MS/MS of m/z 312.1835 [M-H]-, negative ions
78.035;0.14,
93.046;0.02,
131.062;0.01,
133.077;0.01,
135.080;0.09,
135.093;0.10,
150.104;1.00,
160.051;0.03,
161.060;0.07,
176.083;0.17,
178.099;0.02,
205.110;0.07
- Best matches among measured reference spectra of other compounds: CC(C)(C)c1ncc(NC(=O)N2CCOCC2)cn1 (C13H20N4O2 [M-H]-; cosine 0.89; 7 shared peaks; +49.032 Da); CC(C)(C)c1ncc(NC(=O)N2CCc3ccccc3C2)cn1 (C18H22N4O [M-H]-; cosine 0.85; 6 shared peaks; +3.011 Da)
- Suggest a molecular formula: C17H23N5O
- For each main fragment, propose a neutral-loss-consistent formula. 205.110 C10H13N4O-; 176.083 C9H10N3O-; 161.060 C8H7N3O-; 160.051 C8H6N3O-; 150.104 C8H12N3-; 135.093 C8H11N2-; 78.035 C5H4N-
- Annotated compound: 3-(2-tert-butylpyrimidin-5-yl)-1-methyl-1-[1-(pyridin-3-yl)ethyl]urea
- Compound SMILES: CC(c1cccnc1)N(C)C(=O)Nc1cnc(C(C)(C)C)nc1
- MS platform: Bruker timsTOF Pro 2
- Energy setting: 40 eV
- CCS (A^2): 187.0
